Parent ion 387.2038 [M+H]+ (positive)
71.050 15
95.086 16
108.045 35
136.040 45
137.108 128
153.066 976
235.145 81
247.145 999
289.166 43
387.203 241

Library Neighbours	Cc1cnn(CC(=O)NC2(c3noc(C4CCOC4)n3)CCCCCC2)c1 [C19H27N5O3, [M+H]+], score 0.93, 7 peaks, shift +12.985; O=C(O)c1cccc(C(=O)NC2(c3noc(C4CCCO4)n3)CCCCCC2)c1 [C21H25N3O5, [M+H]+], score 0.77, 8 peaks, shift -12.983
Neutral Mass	386.1954
Formula	C20H26N4O4
Rdbe	10
Groups	amide; methoxy; pyridine
Name	4-methoxy-N-{1-[5-(oxolan-2-yl)-1,2,4-oxadiazol-3-yl]cycloheptyl}pyridine-2-carboxamide
Smiles	COc1ccnc(C(=O)NC2(c3noc(C4CCCO4)n3)CCCCCC2)c1
Instrument	Bruker timsTOF Pro 2
Collision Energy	20 eV
Ccs	195.9
